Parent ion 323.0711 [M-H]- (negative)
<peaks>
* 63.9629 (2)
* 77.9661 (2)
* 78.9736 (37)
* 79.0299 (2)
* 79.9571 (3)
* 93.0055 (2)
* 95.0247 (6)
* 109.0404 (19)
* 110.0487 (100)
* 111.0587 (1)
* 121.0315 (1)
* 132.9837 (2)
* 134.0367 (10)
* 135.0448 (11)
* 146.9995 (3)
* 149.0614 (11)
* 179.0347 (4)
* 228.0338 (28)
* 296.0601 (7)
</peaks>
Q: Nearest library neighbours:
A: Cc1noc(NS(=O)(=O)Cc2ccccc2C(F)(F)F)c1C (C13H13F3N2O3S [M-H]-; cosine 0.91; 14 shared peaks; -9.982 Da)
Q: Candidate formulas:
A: C12H10F2N6O3 (+0.4 ppm), C14H16N2O5S (+1.2 ppm), C10H10ClFN10 (+6.6 ppm), C9H14F2N6O3S (-10.0 ppm); 87 CHNOPSFCl formulas within 10 ppm
Q: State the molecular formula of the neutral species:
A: C14H16N2O5S
Q: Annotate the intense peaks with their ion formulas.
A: 228.0338 C9H10NO4S-; 110.0487 C5H6N2O-; 78.9736 HNO2S-
Q: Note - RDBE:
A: 8
Q: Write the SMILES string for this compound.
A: COC(=O)c1cccc(CS(=O)(=O)Nc2onc(C)c2C)c1
Q: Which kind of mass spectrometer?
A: Bruker timsTOF Pro 2
Q: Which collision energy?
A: 40 eV
Q: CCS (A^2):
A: 173.9
